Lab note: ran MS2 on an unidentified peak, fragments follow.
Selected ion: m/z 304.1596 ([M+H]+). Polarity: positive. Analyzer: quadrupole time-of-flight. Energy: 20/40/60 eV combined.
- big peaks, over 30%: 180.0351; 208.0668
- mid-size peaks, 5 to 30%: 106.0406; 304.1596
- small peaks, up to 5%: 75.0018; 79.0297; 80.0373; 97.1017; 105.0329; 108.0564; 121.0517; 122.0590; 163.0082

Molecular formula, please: C15H21N5S. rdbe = 8. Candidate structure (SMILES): c1nccnc1-c1nnc(SC2CCC(C)(C)C2)n1CC.
